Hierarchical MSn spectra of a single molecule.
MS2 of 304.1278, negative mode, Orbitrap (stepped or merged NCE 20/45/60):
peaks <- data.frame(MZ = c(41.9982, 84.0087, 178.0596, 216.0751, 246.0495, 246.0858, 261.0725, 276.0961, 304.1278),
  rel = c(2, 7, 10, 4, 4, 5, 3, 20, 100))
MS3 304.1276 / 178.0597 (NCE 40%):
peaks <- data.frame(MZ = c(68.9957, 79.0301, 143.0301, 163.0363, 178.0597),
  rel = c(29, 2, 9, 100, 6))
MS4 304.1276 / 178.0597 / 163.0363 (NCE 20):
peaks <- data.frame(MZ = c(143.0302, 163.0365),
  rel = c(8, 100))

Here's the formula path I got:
C13H17F3N3O2-, minus C7H10O2 gives C6H7F3N3-, minus CH3 gives C5H4F3N3-
Q: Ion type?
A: [M-H]-
Q: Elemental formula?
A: C13H18F3N3O2
Q: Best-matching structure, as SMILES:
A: COCC1(C(=O)Nc2c(C)c(C(F)(F)F)nn2C)CCC1
